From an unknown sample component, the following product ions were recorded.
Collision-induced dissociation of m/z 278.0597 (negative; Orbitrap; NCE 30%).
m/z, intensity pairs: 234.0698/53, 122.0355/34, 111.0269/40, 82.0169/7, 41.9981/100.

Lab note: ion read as [M-H]-, so M = 278.0597 + 1.0073 = 279.0670 Da.
Tolerance 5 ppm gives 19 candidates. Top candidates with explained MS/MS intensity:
C8H17F3NO2PS 0.0 ppm, 82%
C7H14ClN7OS +0.2 ppm, 77%
C10H15FNO5P -0.8 ppm, 65%
C12H13N3O3S -2.8 ppm, 100%
C6H12F3N3O6 -3.0 ppm, 65%
Chosen: C12H13N3O3S. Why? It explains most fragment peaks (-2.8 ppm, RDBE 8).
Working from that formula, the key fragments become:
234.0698 C11H12N3OS-, loss of carbon dioxide (CO2)
122.0355 C5H4N3O-, loss of C7H8O2S
111.0269 C6H7S-, loss of C6H5N3O3
41.9981 CNO-, loss of C11H12N2O2S; cyanate
Fragment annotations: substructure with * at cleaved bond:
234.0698 *Cn1cc(NC(=O)c2cc(C)c(C)s2)cn1
111.0269 *c1cc(C)c(C)s1
It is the C12H13N3O3S compound drawn as c1(NC(=O)c2cc(C)c(C)s2)cnn(CC(=O)O)c1.
